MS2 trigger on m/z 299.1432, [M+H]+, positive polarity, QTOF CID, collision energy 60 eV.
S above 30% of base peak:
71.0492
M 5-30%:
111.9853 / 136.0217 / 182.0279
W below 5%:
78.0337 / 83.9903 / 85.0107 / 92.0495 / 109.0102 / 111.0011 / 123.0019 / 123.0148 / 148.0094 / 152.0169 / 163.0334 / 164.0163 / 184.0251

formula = C14H22N2O3S
precursor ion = C14H23N2O3S+
fragments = 182.0279 C8H8NO2S+, 163.0334 C8H7N2S+, 148.0094 C7H4N2S+, 136.0217 C7H6NS+, 111.9853 C4H2NOS+, 83.9903 C3H2NS+, 71.0492 C4H7O+
smiles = s1cc(C(=O)NC(CO)CC(C)C)nc1C1CCCO1
